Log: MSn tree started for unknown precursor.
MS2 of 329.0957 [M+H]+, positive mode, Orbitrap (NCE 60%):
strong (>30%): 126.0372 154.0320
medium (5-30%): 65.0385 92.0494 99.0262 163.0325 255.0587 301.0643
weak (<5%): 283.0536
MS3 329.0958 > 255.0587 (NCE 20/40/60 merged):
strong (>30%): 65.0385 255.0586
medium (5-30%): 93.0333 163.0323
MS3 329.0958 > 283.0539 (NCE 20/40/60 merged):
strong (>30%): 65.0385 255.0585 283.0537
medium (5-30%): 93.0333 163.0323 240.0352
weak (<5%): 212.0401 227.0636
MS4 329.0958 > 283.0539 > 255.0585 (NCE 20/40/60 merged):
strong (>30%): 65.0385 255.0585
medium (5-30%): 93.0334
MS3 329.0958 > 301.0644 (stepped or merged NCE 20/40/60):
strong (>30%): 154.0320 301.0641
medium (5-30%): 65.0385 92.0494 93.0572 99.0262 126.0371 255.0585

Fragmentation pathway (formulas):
C17H17N2O3S+ -(C3H6O2)-> C14H11N2OS+
C17H17N2O3S+ -(C2H6O)-> C15H11N2O2S+ -(CO)-> C14H11N2OS+
C17H17N2O3S+ -(C2H4)-> C15H13N2O3S+
1. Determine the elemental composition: C17H16N2O3S
2. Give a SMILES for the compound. CCOC(=O)c1cccc(Oc2ncnc3sc(C)c(C)c23)c1
